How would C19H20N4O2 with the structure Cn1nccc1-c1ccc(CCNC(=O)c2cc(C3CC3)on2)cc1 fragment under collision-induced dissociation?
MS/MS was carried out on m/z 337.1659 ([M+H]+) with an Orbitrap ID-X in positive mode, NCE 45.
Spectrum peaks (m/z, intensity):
S [above 30% of base peak] | 228.1133 [C13H14N3O+], 185.1074 [C12H13N2+], 172.0995 [C11H12N2+]
M [5-30%] | 186.1151 [C12H14N2+], 171.0917 [C11H11N2+], 158.0964, 144.0807
W [below 5%] | 337.1654 [C19H21N4O2+], 157.0762 [C10H9N2+], 130.0651 [C9H8N+], 69.0333, 68.0130 [C3H2NO+]
